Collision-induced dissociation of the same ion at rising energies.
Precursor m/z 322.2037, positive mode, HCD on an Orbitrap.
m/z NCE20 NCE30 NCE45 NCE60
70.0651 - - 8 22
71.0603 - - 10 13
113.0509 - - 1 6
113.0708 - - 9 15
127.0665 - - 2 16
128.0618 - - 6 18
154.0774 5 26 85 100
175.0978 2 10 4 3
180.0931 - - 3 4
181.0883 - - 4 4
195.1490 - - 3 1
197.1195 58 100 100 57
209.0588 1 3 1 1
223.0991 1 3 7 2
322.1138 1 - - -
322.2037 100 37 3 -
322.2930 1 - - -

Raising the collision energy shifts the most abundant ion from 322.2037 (C16H25FN5O+) to 154.0774 (C7H9FN3+).
{"adduct": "[M+H]+", "fragments": "197.1195 C9H14FN4+, 175.0978 C9H11N4+, 154.0774 C7H9FN3+, 128.0618 C5H7FN3+, 113.0708 C5H9N2O+, 71.0603 C3H7N2+, 70.0651 C4H8N+", "formula": "C16H24FN5O", "smiles": "Cc1ncnc(N2CCN(C(=O)NC3CCCCC3)CC2)c1F"}
